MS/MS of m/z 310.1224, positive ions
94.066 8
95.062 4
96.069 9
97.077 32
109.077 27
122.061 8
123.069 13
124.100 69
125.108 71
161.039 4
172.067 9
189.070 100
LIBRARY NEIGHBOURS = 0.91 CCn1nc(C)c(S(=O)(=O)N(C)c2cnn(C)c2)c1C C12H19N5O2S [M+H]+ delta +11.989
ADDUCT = [M+H]+
FORMULA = C14H19N3O3S
FRAGMENTS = 189.070 C7H13N2O2S+, 125.108 C7H13N2+, 124.100 C7H12N2+
SMILES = CCn1nc(C)c(S(=O)(=O)Nc2c(C)cccc2O)c1C
INSTRUMENT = Bruker timsTOF Pro 2
COLLISION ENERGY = 40 eV
CCS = 166.2
